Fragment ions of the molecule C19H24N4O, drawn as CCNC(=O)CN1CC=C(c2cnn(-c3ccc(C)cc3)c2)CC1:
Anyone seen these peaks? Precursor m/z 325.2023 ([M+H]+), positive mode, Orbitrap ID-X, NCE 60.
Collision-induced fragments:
above 30% of base peak: 58.065 [C3H8N+]; 118.065 [C8H8N+]
5-30%: 42.034 [C2H4N+]; 91.054 [C7H7+]; 94.065 [C6H8N+]; 109.064 [C7H9O+]; 115.086 [C5H11N2O+]; 119.060 [C7H7N2+]; 196.099 [C13H12N2+]; 211.123 [C14H15N2+]
below 5%: 46.065 [C2H8N+]; 159.091 [C10H11N2+]; 183.091 [C12H11N2+]; 184.112
